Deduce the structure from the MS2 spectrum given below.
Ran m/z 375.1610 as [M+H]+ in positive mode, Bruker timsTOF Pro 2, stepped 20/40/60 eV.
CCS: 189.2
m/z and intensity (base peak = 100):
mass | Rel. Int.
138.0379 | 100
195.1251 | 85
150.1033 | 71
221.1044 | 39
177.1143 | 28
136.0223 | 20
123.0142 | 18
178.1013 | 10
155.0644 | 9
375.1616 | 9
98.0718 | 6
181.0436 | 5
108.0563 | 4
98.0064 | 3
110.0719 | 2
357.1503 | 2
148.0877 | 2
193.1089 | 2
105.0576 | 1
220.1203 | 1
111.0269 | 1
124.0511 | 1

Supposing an [M+H]+ ion, M works out to 375.1610 - 1.0073 = 374.1537 Da.
Even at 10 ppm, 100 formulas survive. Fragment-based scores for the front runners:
C14H23FN6O3S +0.2 ppm, 99%
C15H27N4O3PS -1.1 ppm, 99%
C16H27ClN4O2S -1.6 ppm, 99%
C17H22N6O2S +3.3 ppm, 100%
C13H22N6O7 -3.4 ppm, 59%
The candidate C17H22N6O2S wins on explained fragment intensity; error +3.3 ppm, RDBE 10.
MS2 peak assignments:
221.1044 C10H13N4O2+, loss of C7H10N2S
195.1251 C9H15N4O+, loss of C8H8N2OS
177.1143 C9H13N4+, loss of C8H10N2O2S
155.0644 C7H11N2S+, loss of C10H12N4O2
150.1033 C8H12N3+, loss of C9H11N3O2S
138.0379 C7H8NS+, loss of C10H15N5O2
136.0223 C7H6NS+, loss of C10H17N5O2
123.0142 C6H5NS+, loss of C11H18N5O2
98.0718 C4H8N3+, loss of C13H15N3O2S
Putative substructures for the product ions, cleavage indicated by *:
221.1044 *C(=O)NC1CCCN(c2ccn(C)n2)C1=O
195.1251 *NC1CCCN(c2ccn(C)n2)C1=O
155.0644 *NC(c1nccs1)C1CC1
138.0379 *C(c1nccs1)C1CC1
Identified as Cn1ccc(N2CCCC(NC(=O)NC(c3nccs3)C3CC3)C2=O)n1 (molecular formula C17H22N6O2S).
